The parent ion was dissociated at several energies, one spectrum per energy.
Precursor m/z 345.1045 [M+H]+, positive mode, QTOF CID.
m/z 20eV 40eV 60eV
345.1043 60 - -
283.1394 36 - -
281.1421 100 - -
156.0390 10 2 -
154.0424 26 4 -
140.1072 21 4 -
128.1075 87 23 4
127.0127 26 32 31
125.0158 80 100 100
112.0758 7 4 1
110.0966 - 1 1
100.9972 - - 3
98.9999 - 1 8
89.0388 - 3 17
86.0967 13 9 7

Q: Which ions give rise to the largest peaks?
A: 140.1072 C8H14NO+, 128.1075 C7H14NO+, 125.0158 C7H6Cl+, 89.0388 C7H5+, 86.0967 C5H12N+
Q: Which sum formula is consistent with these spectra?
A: C15H21ClN2O3S
Q: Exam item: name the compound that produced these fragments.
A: 1-(2-chlorophenyl)-N-[3-oxo-3-(piperidin-1-yl)propyl]methanesulfonamide
Q: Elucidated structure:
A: C1CCN(C(=O)CCNS(=O)(=O)Cc2ccccc2Cl)CC1
